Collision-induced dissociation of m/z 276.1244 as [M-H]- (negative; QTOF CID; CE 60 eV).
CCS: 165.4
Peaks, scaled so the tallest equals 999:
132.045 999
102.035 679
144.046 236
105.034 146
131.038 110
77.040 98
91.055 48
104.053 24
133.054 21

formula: C15H19NO4
name: 1-[2-(methoxymethyl)benzoyl]piperidine-3-carboxylic acid
smiles: COCc1ccccc1C(=O)N1CCCC(C(=O)O)C1
